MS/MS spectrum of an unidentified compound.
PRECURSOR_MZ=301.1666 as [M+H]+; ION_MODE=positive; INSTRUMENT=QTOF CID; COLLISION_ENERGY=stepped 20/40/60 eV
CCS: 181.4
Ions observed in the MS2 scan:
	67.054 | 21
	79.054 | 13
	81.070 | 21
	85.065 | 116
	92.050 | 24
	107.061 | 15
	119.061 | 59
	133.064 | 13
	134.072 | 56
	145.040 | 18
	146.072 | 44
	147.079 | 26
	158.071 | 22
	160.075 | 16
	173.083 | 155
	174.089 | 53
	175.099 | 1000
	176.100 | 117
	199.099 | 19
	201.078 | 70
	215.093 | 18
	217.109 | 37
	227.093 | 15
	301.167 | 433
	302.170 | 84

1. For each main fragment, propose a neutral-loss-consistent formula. 201.078 C10H9N4O+, 175.099 C9H11N4+, 173.083 C9H9N4+, 146.072 C8H8N3+, 85.065 C5H9O+
2. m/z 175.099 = C9H11N4+
3. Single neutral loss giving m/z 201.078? C6H12O
4. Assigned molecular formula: C16H20N4O2
5. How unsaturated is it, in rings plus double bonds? 9
6. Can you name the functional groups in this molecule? amide; benzene ring
7. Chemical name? N-[4-(1-methyl-1H-1,2,4-triazol-3-yl)phenyl]-2-(oxan-2-yl)acetamide
8. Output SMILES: Cn1cnc(-c2ccc(NC(=O)CC3CCCCO3)cc2)n1
